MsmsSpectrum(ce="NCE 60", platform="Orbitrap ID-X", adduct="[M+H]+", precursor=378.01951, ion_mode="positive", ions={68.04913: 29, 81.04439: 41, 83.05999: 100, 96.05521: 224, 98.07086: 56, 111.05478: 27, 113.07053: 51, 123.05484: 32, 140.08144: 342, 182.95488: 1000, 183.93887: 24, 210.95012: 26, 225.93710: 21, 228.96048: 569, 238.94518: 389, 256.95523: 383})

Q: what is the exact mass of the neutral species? 377.0124. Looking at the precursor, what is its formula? C14H13BrN5O3+. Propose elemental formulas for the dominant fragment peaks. 182.95488 C6H4BrN2+; 140.08144 C6H10N3O+; 98.07086 C4H8N3+; 96.05521 C4H6N3+; 83.05999 C4H7N2+. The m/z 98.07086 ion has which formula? C4H8N3+. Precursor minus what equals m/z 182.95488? C8H9N3O3. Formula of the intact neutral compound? C14H12BrN5O3. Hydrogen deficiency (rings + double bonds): 11. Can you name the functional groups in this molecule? lactam, benzene ring, imidazole, aryl bromide. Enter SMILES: O=C1CCC(c2noc(-c3cc(Br)cc4[nH]c(=O)[nH]c34)n2)CN1.
